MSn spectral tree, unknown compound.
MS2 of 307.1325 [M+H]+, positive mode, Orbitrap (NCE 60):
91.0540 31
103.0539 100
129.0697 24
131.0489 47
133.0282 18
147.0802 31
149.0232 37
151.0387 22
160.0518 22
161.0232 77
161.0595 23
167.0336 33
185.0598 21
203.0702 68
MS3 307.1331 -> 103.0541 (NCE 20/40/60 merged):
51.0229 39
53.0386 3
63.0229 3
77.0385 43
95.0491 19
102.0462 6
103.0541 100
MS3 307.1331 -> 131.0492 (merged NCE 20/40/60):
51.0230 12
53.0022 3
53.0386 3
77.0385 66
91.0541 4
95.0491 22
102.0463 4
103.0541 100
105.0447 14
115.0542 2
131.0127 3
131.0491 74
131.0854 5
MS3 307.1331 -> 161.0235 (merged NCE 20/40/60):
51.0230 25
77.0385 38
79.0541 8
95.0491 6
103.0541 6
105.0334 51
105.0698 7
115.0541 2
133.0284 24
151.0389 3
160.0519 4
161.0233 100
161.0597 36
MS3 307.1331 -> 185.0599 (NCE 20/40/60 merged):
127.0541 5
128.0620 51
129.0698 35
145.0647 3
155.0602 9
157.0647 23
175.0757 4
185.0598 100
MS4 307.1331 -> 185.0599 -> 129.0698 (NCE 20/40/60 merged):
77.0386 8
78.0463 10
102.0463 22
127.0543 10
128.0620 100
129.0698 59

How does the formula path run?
C20H19O3+ -(C12H12O3)-> C8H7+
C20H19O3+ -(C11H12O2)-> C9H7O+
C20H19O3+ -(C11H14)-> C9H5O3+
C20H19O3+ -(C8H10O)-> C12H9O2+ -(C2O2)-> C10H9+
Question: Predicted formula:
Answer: C20H18O3
Question: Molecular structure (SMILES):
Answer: c12ccc(C(=O)C=Cc3ccccc3)c(O)c1C=CC(C)(C)O2
Question: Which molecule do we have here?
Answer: lonchocarpin
